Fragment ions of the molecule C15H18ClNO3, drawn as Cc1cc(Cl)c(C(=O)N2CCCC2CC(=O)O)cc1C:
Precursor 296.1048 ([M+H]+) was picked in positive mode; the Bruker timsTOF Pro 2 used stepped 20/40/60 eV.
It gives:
77.0395 / 6; 103.0549 / 14; 139.0317 / 17; 167.0267 / 100; 236.0850 / 10
278.0948 / 8; 296.1052 / 4
